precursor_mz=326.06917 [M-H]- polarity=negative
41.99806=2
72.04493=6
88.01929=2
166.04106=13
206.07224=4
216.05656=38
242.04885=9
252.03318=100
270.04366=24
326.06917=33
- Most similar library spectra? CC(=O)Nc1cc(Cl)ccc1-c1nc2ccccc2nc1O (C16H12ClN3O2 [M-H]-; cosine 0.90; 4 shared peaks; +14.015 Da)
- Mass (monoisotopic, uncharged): 327.0775
- Elemental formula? C17H14ClN3O2
- Inferred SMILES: CCC(=O)Nc1ccccc1-c1nc2cc(Cl)ccc2[nH]c1=O
- Which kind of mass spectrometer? Orbitrap ID-X, MSn scans merged into one pseudo-MS2
- CE: NCE 20/40/45/60 merged
